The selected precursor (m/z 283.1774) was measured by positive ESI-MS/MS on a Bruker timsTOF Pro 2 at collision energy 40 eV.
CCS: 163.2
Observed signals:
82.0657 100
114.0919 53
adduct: [M+H]+
candidate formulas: C11H27N2O4P (-2.6 ppm), C13H22N4O3 (+3.3 ppm), C13H22F4N2 (-6.3 ppm), C8H23ClN8O (+6.3 ppm); 12 CHNOPSFCl formulas within 10 ppm
formula: C13H22N4O3
fragments: 114.0919 C6H12NO+, 82.0657 C5H8N+
groups: amide; methoxy; tertiary amine; pyrrolidine; pyrazole
smiles: COCCn1ccc(NC(=O)C2CC(OC)CN2C)n1
